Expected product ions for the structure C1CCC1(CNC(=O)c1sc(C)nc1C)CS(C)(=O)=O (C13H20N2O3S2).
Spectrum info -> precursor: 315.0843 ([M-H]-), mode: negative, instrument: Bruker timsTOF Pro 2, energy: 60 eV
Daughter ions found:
mz 70.997, intensity 100 | mz 78.987, intensity 7 | mz 63.963, intensity 6 | mz 112.024, intensity 5
CCS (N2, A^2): 173.6
